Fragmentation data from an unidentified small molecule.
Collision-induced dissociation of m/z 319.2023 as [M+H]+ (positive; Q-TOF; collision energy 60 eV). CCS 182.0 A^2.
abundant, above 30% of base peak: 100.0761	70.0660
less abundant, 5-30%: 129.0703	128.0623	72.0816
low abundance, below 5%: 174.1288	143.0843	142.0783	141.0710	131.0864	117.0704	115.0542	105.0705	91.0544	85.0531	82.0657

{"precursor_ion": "C18H27N2O3+", "fragments": "131.0864 C10H11+; 129.0703 C10H9+; 128.0623 C10H8+; 115.0542 C9H7+; 100.0761 C5H10NO+; 91.0544 C7H7+; 72.0816 C4H10N+; 70.0660 C4H8N+", "diagnostic_ions": "100.0761 = methylene-morpholinium; 91.0544 = benzyl/tropylium", "formula": "C18H26N2O3", "rdbe": "7", "smiles": "CN1CCOC(C(=O)N2CCC(c3ccccc3CO)CC2)C1", "name": "{2-[1-(4-methylmorpholine-2-carbonyl)piperidin-4-yl]phenyl}methanol"}
